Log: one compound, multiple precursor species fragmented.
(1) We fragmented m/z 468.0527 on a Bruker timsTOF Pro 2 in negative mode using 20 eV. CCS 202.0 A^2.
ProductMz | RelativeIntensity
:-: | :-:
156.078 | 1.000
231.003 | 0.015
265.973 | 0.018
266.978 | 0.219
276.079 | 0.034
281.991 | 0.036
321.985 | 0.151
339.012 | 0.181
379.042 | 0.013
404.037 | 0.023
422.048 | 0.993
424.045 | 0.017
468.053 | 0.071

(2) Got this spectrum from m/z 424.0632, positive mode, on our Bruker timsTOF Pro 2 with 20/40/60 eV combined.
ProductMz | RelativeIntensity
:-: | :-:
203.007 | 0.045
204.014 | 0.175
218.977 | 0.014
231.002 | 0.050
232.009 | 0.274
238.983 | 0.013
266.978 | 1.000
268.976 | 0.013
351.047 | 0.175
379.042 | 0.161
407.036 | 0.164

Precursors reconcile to 423.0545 from 468.0527 as [M+HCOO]-, 423.0559 from 424.0632 as [M+H]+.
Question: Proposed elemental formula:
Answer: C19H16Cl2FN3O3
Question: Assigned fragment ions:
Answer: from the [M+H]+ precursor, 407.036 C19H14Cl2FN2O3+, 379.042 C18H14Cl2FN2O2+, 351.047 C17H14Cl2FN2O+, 266.978 C13H6Cl2FO+, 231.002 C13H5ClFO+
Question: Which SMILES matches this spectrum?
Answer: NC(=O)CN1CCN(C(=O)c2ccc(F)cc2-c2ccc(Cl)c(Cl)c2)CC1=O
